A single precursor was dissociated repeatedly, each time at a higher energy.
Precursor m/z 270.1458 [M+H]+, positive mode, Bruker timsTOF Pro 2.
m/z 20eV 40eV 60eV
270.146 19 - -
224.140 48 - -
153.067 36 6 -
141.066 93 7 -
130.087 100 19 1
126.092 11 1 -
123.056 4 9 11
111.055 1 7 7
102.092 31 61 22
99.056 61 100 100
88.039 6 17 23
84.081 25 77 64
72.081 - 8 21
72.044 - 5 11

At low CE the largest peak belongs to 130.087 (C6H12NO2+); by high CE, 99.056 (C4H7N2O+) is largest.
{"fragments": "224.140 C11H18N3O2+, 153.067 C7H9N2O2+, 141.066 C6H9N2O2+, 130.087 C6H12NO2+, 126.092 C7H12NO+, 123.056 C6H7N2O+, 102.092 C5H12NO+, 99.056 C4H7N2O+", "formula": "C12H19N3O4", "smiles": "CCCC(NCCC(=O)Nc1cc(C)on1)C(=O)O", "name": "2-({2-[(5-methyl-1,2-oxazol-3-yl)carbamoyl]ethyl}amino)pentanoic acid"}
